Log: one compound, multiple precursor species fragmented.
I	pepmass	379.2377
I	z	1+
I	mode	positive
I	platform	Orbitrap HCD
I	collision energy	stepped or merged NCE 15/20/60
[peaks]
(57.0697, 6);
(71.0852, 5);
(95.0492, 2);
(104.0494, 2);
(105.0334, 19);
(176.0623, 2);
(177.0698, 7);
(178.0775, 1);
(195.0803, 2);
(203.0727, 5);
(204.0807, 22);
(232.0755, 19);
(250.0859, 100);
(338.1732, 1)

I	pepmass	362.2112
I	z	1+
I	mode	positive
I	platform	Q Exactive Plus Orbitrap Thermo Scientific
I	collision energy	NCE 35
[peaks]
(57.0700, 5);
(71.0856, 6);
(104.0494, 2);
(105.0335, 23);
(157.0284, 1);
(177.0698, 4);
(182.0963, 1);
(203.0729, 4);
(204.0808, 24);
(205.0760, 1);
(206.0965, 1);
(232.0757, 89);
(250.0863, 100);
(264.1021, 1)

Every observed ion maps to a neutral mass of 361.2039 from 379.2377 as [M+NH4]+, 361.2039 from 362.2112 as [M+H]+.
Question: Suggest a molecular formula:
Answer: C24H27NO2
Question: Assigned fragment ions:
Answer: from the [M+NH4]+ precursor, 250.0859 C16H12NO2+; 232.0755 C16H10NO+; 204.0807 C15H10N+; 177.0698 C14H9+; 57.0697 C4H9+
Question: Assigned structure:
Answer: CCCCC(CC)COC(=O)C(C#N)=C(c1ccccc1)c1ccccc1
Question: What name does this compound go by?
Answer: Octocrylene
